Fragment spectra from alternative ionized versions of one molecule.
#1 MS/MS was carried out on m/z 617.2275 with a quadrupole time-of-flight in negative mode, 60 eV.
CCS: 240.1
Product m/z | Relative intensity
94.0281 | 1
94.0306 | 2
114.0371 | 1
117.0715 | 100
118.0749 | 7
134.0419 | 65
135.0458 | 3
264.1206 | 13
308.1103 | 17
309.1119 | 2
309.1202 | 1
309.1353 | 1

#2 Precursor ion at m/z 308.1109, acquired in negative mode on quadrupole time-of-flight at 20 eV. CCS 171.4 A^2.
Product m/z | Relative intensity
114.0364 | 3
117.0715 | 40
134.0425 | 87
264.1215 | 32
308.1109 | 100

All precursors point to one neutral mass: 309.1174 from 617.2275 as [2M-H]-; 309.1182 from 308.1109 as [M-H]-.
1. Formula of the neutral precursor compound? C16H17F2NO3
2. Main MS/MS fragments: from the [M-H]- precursor, 264.1215 C15H16F2NO-; 134.0425 C5H6F2NO-; 117.0715 C9H9-; 114.0364 C5H5FNO-
3. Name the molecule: rac-(3R,4S)-1-[1-(difluoromethyl)cyclopropanecarbonyl]-4-phenylpyrrolidine-3-carboxylic acid
4. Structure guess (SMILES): N1(C(=O)C2(C(F)F)CC2)CC(C(=O)O)C(c2ccccc2)C1
